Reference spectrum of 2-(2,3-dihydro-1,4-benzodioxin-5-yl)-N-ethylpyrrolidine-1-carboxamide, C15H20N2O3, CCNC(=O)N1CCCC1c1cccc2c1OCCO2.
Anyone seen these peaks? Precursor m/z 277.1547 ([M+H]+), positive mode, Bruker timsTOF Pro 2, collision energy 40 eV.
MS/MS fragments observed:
    70.065 -- 0.16 C4H8N+
    91.055 -- 0.04 C7H7+
    105.070 -- 0.06 C8H9+
    115.055 -- 0.12 C9H7+
    117.070 -- 0.30 C9H9+
    118.042 -- 0.08 C8H6O+
    127.055 -- 0.03 C10H7+
    129.070 -- 0.04 C10H9+
    133.065 -- 0.15 C9H9O+
    145.065 -- 0.16 C10H9O+
    146.073 -- 0.08 C10H10O+
    149.060 -- 0.21 C9H9O2+
    161.061 -- 0.04 C10H9O2+
    163.040 -- 0.03
    174.068 -- 0.47 C11H10O2+
    189.092 -- 1.00 C12H13O2+
